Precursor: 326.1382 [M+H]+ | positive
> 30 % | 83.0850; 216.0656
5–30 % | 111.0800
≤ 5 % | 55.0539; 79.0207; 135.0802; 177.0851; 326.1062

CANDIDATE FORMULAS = C9H17F2N7O4 (-0.3 ppm), C19H19NO4 (-1.5 ppm), C10H21FN5O4P (-1.8 ppm), C12H16FN7O3 (+3.3 ppm), C13H25Cl2N3O2 (-4.5 ppm); 23 CHNOPSFCl formulas within 5 ppm
FORMULA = C19H19NO4
PRECURSOR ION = C19H20NO4+
FRAGMENTS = 216.0656 C12H10NO3+, 111.0800 C7H11O+, 83.0850 C6H11+, 55.0539 C4H7+
RDBE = 11
SMILES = C1CCC(C(=O)OCc2cc(-c3cc4ccccc4o3)on2)CC1
INSTRUMENT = Orbitrap ID-X
COLLISION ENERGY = NCE 20%
